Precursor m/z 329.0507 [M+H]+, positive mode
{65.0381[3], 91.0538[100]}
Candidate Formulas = C17H13ClN2OS (-0.9 ppm), C11H14F2O7S (+1.8 ppm), C12H16ClF2O4P (-2.6 ppm); 47 CHNOPSFCl formulas within 5 ppm
Formula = C17H13ClN2OS
Groups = thioether; benzene ring; aryl chloride
Smiles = O=c1c(SCc2ccccc2)cc(Cl)nn1-c1ccccc1
Instrument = Orbitrap ID-X
Collision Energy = 60% (normalized)
